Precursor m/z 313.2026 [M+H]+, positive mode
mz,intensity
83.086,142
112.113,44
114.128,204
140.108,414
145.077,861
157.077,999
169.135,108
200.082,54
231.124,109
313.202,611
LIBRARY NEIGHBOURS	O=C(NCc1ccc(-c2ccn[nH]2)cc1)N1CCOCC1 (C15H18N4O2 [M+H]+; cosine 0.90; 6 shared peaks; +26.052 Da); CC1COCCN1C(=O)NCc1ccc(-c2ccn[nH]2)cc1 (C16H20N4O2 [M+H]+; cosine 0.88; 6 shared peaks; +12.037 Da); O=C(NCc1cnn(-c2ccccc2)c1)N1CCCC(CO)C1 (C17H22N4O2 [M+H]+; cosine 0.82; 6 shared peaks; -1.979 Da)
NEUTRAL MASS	312.1950
FORMULA	C18H24N4O
FRAGMENTS	231.124 C12H15N4O+, 200.082 C11H10N3O+, 169.135 C9H17N2O+, 157.077 C10H9N2+, 145.077 C9H9N2+, 140.108 C8H14NO+, 114.128 C7H16N+, 83.086 C6H11+
GROUPS	urea, benzene ring, pyrazole
SMILES	CN(C(=O)NCc1ccc(-n2cccn2)cc1)C1CCCCC1
INSTRUMENT	Bruker timsTOF Pro 2
COLLISION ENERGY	20 eV
CCS	183.6
